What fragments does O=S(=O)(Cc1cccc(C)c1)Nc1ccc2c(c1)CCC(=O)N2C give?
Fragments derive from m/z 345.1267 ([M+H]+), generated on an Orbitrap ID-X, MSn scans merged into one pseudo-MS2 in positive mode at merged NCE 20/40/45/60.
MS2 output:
**weak** 77.038 [C6H5+] 116.049 [C8H6N+] 136.039 140.026 148.076 [C9H10NO+] 149.083 [C9H11NO+] 154.050 219.113
**medium** 79.054 [C6H7+] 106.065 [C7H8N+] 132.068 [C8H8N2+]
**strong** 133.076 [C8H9N2+] 161.071 [C9H9N2O+] 176.094 [C10H12N2O+] 345.127 [C18H21N2O3S+]
